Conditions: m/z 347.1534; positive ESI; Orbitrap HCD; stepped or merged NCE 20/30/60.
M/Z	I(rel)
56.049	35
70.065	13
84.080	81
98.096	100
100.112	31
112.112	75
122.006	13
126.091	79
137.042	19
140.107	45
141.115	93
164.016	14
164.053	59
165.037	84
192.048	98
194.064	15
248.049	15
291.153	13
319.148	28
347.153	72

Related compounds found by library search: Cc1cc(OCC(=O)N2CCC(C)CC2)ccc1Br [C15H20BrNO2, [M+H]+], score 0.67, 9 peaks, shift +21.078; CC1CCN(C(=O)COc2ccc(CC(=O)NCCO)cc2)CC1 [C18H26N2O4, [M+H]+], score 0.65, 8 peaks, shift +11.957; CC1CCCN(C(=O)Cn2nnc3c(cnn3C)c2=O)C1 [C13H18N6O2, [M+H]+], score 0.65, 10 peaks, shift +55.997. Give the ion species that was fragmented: [M+H]+. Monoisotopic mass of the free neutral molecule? 346.1463. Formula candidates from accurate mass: C17H22N4O2S (-0.6 ppm), C17H28ClO3P (-1.0 ppm), C15H24FN2O4P (+1.0 ppm), C10H25ClFN6O2P (+3.5 ppm), C14H28F2O3S2 (+3.8 ppm); 34 CHNOPSFCl formulas within 5 ppm. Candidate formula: C17H22N4O2S. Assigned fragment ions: 141.115 C8H15NO+, 98.096 C6H12N+, 84.080 C5H10N+. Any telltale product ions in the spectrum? 84.080 = tetrahydropyridinium (piperidine type). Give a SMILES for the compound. CC1CCN(C(=O)Cn2nnc3sc4c(c3c2=O)CCCC4)CC1.
